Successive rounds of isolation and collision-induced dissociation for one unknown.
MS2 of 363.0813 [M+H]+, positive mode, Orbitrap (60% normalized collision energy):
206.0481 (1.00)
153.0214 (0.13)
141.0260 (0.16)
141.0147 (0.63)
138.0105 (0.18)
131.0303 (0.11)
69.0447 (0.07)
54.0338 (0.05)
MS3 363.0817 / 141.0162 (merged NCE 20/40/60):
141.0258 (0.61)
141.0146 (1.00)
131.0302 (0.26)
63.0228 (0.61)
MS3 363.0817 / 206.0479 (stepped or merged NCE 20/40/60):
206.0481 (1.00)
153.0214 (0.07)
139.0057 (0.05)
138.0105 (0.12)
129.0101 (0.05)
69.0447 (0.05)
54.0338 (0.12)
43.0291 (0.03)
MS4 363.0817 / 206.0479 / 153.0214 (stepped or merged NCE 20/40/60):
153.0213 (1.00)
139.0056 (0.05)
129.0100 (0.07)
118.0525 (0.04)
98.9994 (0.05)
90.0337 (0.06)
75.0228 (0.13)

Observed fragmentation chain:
C17H14ClF2N4O+, minus C7H5F2NO gives C10H9ClN3+, minus C3H3N gives C7H6ClN2+
1. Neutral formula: C17H13ClF2N4O
2. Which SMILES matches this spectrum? O=C(NCCc1nc(-c2ccc(Cl)cc2)n[nH]1)c1cc(F)cc(F)c1
